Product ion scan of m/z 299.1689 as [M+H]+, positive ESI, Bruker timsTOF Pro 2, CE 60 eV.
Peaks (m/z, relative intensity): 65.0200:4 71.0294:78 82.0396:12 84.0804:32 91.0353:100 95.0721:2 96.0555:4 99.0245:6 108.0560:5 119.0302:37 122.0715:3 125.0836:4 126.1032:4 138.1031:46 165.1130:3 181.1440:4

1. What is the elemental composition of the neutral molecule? C14H20F2N4O
2. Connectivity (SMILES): N1(C(=O)C2CC2C(F)F)CCn2c(nnc2C(C)(C)C)C1
3. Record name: 3-tert-butyl-7-[(1S,2S)-2-(difluoromethyl)cyclopropanecarbonyl]-5H,6H,7H,8H-[1,2,4]triazolo[4,3-a]pyrazine
